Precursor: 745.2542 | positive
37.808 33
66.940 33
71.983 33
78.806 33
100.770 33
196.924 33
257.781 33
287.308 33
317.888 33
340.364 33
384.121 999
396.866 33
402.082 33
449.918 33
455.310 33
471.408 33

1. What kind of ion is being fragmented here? [2M+Na]+
2. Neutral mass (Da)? 361.1314
3. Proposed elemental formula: C22H19NO4
4. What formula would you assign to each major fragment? 384.121 C22H19NNaO4+
5. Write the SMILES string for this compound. COc1coc(C(=O)N2CCc3ccccc3C2c2ccccc2)cc1=O
6. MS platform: Bruker timsTOF Pro 2
7. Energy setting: 60 eV
8. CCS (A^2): 286.6
